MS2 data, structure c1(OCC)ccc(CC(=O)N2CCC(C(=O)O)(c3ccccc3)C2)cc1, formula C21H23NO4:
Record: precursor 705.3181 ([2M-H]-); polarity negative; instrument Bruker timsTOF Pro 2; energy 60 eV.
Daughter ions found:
Peak m/z | intensity [%] | Annotation
106.042 | 100 | C7H6O-
135.082 | 33 | C9H11O-
308.165 | 46 | C20H22NO2-
CCS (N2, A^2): 257.4
